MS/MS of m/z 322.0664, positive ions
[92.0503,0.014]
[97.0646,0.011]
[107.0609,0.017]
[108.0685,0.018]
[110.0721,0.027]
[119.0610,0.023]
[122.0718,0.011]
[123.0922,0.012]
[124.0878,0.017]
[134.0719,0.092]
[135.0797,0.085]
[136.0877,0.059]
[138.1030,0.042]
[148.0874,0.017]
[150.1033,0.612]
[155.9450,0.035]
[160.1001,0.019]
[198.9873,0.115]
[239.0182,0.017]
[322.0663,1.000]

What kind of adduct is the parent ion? [M+H]+. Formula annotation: C13H16BrN5. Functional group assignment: pyridine; piperidine; aryl bromide. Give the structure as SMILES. Cn1cnnc1C1CCCN(c2ncccc2Br)C1. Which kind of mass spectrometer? Bruker timsTOF Pro 2. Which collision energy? stepped 20/40/60 eV. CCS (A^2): 158.5.
